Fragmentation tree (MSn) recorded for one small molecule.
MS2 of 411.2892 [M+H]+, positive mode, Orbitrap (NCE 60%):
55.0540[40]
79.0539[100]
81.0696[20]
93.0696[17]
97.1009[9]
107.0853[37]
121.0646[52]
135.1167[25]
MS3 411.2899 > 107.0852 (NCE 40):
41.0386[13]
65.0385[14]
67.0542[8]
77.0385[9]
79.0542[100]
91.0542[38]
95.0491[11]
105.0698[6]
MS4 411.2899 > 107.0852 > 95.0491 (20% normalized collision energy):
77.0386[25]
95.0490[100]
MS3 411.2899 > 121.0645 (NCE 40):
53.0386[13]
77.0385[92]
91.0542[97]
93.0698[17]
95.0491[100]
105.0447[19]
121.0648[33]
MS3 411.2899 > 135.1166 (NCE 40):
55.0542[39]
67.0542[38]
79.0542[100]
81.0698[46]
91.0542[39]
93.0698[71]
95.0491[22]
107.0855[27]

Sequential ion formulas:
C27H39O3+ -(C19H28O3)-> C8H11+
C27H39O3+ -(C19H30O2)-> C8H9O+
C27H39O3+ -(C17H24O3)-> C10H15+
Formula	C27H38O3
Class	Lipids and lipid-like molecules > Steroids and steroid derivatives > Steroid esters
Smiles	CC12C=CC(=O)C=C1CCC1C2CCC2(C)C(OC(=O)CCC3CCCC3)CCC12
Name	Boldenone Cypionate
